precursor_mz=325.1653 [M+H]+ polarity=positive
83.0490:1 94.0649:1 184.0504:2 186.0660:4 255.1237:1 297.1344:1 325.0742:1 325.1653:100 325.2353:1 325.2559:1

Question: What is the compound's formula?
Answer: C18H20N4O2
Question: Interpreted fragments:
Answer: 186.0660 C10H8N3O+
Question: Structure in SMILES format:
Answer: C(C1CCOC1)N(C(=O)c1cnc(-c2ccccn2)nc1)C1CC1
Question: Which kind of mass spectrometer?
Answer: Orbitrap ID-X
Question: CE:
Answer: NCE 20%
